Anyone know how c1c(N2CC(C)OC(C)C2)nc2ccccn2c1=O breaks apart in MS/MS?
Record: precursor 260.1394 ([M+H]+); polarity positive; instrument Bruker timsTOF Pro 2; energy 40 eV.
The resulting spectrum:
peak_list = [
    (260.1400, 100, "C14H18N3O2+"),
    (174.0667, 31, "C9H8N3O+"),
    (147.0560, 15, "C8H7N2O+"),
    (145.0404, 36, "C8H5N2O+"),
    (121.0401, 15),
    (108.0447, 29),
    (95.0609, 27),
    (78.0340, 59, "C5H4N+")
]
